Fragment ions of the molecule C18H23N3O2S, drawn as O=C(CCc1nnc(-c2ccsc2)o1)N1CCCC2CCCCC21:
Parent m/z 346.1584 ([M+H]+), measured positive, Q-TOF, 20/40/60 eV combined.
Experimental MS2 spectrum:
81.0704 (7, C6H9+), 109.0114 (7), 110.0067 (11), 110.9907 (17), 136.0225 (37), 137.0197 (10), 140.1444 (17, C9H18N+), 153.0126 (5, C6H5N2OS+), 165.0124 (9, C7H5N2OS+), 207.0230 (100), 209.0199 (6), 346.1591 (54, C18H24N3O2S+)
